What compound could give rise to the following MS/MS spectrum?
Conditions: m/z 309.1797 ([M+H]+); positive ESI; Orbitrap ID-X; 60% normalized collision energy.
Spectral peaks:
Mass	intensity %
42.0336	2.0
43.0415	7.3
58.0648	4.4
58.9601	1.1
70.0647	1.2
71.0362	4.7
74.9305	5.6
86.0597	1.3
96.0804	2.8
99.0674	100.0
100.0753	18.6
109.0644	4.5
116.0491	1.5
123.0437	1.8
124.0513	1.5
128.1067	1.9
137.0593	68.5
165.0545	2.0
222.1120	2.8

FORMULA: C16H24N2O4
GROUPS: amide, methoxy, tertiary amine, benzene ring, morpholine
SMILES: COc1ccc(OCC(=O)NCCCN2CCOCC2)cc1
NAME: 2-(4-methoxyphenoxy)-N-(3-morpholin-4-ylpropyl)acetamide
